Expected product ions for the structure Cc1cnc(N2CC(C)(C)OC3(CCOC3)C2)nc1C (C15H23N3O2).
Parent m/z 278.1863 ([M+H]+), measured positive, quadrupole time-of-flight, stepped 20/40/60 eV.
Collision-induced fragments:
**ABUNDANT (above 30% of base peak)** 136.0874; 278.1876
**LESS ABUNDANT (5-30%)** 107.0609; 162.1029; 178.1342; 190.1344; 206.1293; 260.1761
